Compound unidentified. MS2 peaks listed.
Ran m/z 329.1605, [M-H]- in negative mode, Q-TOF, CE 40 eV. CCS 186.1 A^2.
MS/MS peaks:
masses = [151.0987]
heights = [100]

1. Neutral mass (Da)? 330.1692
2. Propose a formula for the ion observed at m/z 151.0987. C7H11N4-
3. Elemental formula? C17H22N4O3
4. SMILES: COc1cccc(OC)c1CC(=O)N1CCCCC1c1nc[nH]n1
